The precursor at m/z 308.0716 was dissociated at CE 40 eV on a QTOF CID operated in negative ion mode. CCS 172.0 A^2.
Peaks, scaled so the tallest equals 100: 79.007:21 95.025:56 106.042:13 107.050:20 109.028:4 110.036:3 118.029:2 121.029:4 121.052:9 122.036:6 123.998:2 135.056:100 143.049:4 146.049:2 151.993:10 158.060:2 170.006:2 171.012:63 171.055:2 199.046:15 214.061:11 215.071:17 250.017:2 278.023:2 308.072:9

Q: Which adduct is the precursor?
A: [M-H]-
Q: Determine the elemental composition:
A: C13H15N3O4S
Q: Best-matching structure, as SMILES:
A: CCOc1ccc(S(=O)(=O)Nc2ccc(O)nn2)c(C)c1
